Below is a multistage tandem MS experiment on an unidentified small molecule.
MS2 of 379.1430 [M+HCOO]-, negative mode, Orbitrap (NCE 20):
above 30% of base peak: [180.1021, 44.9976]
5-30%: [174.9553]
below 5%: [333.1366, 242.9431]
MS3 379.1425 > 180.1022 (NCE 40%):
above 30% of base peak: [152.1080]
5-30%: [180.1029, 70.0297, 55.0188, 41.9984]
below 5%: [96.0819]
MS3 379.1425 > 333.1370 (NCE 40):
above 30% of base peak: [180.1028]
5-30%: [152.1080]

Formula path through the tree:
C19H24ClN2O4- -(C9H10ClNO2)-> C10H14NO2-
C19H24ClN2O4- -(CH2O2)-> C18H22ClN2O2-
{"formula": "C18H23ClN2O2", "smiles": "C(=O)(NC1CCCCC1)C1CC(=O)N(c2ccc(C)c(Cl)c2)C1"}
